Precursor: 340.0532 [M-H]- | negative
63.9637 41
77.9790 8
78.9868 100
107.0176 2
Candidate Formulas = C14H16ClN3O3S (+1.1 ppm), C11H20ClN3O3S2 (-8.8 ppm), C10H17ClF4NO3P (+10.0 ppm); 103 CHNOPSFCl formulas within 10 ppm
Formula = C14H16ClN3O3S
Groups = amide; sulfone; benzene ring; pyrazole; aryl chloride
Smiles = CCS(=O)(=O)CC(=O)Nc1cc(C)nn1-c1cccc(Cl)c1
Instrument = Bruker timsTOF Pro 2
Collision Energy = 60 eV
Ccs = 178.2
